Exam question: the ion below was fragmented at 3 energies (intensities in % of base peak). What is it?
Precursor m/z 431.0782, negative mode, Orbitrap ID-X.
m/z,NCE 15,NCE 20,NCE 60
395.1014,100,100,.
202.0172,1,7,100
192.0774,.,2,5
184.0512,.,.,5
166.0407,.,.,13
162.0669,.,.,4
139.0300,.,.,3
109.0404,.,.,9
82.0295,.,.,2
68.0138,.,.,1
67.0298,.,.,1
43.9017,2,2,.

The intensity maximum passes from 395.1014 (C19H16ClN6O2-) at low energy to 202.0172 (C10H5ClN3-) at high energy.
Adduct	[M+Cl]-
Formula	C19H17ClN6O2
Smiles	CC(=O)c1cc(C(=O)NC(C)Cn2ccc(-c3ccc(C#N)c(Cl)c3)n2)[nH]n1
